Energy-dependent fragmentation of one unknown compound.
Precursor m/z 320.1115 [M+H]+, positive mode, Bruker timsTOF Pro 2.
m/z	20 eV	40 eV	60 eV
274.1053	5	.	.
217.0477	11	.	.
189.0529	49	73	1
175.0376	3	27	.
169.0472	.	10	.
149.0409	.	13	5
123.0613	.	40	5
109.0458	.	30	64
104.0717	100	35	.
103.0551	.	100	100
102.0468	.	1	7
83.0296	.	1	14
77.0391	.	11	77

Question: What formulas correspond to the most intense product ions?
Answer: 217.0477 C10H8F3O2+, 189.0529 C9H8F3O+, 175.0376 C8H6F3O+, 104.0717 C4H10NO2+, 77.0391 C6H5+
Question: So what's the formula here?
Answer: C14H16F3NO4
Question: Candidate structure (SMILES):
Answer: FC(F)(F)Oc1ccccc1CCC(=O)NC(C)(C)C(=O)O
